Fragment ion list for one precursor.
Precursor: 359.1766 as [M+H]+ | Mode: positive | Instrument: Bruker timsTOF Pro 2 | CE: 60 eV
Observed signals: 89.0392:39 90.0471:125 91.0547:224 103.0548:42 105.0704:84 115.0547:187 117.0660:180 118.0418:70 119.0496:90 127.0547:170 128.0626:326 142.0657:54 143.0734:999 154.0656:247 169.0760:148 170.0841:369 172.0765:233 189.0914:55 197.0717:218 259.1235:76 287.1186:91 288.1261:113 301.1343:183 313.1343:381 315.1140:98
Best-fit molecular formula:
C23H22N2O2
Top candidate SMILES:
O=C(Nc1cccc(-c2ccncc2)c1)c1cccc(C2CCCOC2)c1
